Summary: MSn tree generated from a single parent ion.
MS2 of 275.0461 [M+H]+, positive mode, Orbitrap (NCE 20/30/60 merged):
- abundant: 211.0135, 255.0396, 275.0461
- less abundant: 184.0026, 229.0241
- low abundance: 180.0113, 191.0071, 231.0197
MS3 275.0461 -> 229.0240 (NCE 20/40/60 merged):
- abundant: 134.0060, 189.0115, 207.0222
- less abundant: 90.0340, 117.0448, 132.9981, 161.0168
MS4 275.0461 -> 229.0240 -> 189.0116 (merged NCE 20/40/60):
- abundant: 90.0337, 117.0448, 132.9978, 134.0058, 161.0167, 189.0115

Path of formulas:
C11H10F3N2OS+ -(C2H3F)-> C9H7F2N2OS+ -(F2H2)-> C9H5N2OS+
Neutral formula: C11H9F3N2OS. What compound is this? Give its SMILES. OC1CN(c2nc3c(C(F)(F)F)cccc3s2)C1. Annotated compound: 1-(4-(trifluoromethyl)benzo[d]thiazol-2-yl)azetidin-3-ol.
